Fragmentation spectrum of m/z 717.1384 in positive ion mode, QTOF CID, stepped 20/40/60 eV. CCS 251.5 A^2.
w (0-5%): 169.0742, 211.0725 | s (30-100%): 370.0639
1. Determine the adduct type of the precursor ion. [2M+Na]+
2. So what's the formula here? C16H14FN3O3S
3. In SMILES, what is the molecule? O=S(=O)(Nc1nnc(CCc2ccccc2)o1)c1ccccc1F
